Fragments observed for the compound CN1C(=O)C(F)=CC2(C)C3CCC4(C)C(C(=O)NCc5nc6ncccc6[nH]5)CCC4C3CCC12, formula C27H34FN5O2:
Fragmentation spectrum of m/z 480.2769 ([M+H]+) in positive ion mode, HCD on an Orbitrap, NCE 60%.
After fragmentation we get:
Peak m/z: 55.0544 56.0496 67.0544 84.0809 107.0858 128.0709 132.0560 140.0510 142.0666 149.0826 150.0666 154.0667 163.1486 233.0678 279.0556 304.2083
intensity: 0.072 0.254 0.037 1.000 0.066 0.359 0.893 0.213 0.063 0.509 0.148 0.130 0.051 0.056 0.123 0.054
annotation: [C4H7+] [C3H6N+] [C5H7+] [C5H10N+] [C8H11+] - [C7H6N3+] [C7H7FNO+] [C7H9FNO+] [C7H9N4+] - [C8H9FNO+] [C12H19+] - - [C19H27FNO+]
